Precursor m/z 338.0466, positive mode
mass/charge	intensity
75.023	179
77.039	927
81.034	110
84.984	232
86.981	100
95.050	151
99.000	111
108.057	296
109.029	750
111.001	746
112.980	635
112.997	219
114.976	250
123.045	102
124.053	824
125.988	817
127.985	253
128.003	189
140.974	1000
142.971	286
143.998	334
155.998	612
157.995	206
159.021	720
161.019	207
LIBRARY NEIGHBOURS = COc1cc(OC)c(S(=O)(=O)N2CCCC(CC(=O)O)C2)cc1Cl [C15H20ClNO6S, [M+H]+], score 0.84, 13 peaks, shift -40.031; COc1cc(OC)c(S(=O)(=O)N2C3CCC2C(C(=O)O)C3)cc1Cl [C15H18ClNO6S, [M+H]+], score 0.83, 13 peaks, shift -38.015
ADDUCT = [M+H]+
NEUTRAL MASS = 337.0387
CANDIDATE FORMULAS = C12H16ClNO6S (+1.9 ppm), C12H10F3NO7 (-4.8 ppm), C12H9FN5O4P (+5.1 ppm), C9H10F6N3O2P (-6.4 ppm); 105 CHNOPSFCl formulas within 10 ppm
FORMULA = C12H16ClNO6S
FRAGMENTS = 159.021 C7H8ClO2+; 111.001 C6H4Cl+; 77.039 C6H5+
DIAGNOSTIC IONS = 77.039 = phenyl
SMILES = COc1cc(OC)c(S(=O)(=O)N(C)CCC(=O)O)cc1Cl
INSTRUMENT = Bruker timsTOF Pro 2
COLLISION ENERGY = 60 eV
CCS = 168.6
